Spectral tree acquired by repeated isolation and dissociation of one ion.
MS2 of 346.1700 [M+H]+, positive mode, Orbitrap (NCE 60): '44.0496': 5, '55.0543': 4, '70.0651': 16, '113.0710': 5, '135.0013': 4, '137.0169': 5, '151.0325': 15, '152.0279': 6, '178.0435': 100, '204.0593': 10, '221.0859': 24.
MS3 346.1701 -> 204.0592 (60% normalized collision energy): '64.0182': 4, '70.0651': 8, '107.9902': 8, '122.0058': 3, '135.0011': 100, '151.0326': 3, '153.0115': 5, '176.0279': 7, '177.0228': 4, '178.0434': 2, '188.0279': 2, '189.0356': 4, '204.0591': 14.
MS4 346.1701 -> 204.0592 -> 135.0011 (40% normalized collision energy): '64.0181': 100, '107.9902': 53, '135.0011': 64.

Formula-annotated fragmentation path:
C17H24N5OS+ -(C7H14N2O)-> C10H10N3S+ -(C4H7N)-> C6H3N2S+
Q: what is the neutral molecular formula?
C17H23N5OS
SMILES:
O=C(NC1CCCCC1)N1CCN(c2ncnc3sccc23)CC1
Substance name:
N-cyclohexyl-4-{thieno[2,3-d]pyrimidin-4-yl}piperazine-1-carboxamide
